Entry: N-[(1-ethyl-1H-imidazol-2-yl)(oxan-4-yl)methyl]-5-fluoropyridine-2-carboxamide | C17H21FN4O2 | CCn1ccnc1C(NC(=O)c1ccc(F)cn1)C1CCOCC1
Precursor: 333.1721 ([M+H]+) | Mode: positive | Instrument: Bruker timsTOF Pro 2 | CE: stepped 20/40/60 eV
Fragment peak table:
{81.0461, 49}
{82.0541, 57}
{97.0745, 41}
{109.0771, 72}
{110.0848, 56}
{119.0615, 49}
{120.0696, 50}
{133.0769, 61}
{135.0926, 130}
{147.0928, 79}
{148.1001, 54}
{161.1083, 110}
{163.1240, 779}
{175.1238, 164}
{193.1342, 820}
{333.1729, 999}
CCS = 179.9
